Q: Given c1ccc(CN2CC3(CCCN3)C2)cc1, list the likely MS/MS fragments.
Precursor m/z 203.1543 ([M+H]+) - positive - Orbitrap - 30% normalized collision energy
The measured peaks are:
S (> 30 %): [91.054]
M (5–30 %): [84.080 98.096 120.080]
W (≤ 5 %): [44.049 56.049 160.112 203.154]
